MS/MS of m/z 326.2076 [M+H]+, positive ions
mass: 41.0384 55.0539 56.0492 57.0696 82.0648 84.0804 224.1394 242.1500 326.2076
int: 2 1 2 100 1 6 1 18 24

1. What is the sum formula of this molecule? C16H27N3O4
2. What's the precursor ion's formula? C16H28N3O4+
3. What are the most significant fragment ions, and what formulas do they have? 242.1500 C11H20N3O3+; 84.0804 C5H10N+; 57.0696 C4H9+
4. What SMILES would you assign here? COCCN1C(=O)CN(C2CCN(C(=O)C(C)(C)C)CC2)C1=O
5. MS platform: Orbitrap ID-X
6. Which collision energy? merged NCE 20/30/60
